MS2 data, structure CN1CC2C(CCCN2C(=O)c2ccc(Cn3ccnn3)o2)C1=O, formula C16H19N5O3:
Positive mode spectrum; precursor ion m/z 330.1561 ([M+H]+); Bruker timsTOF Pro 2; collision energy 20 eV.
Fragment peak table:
81.034[9] [C5H5O+]
179.082[3] [C9H11N2O2+]
216.102[25] [C13H14NO2+]
233.129[17] [C13H17N2O2+]
261.124[100] [C14H17N2O3+]
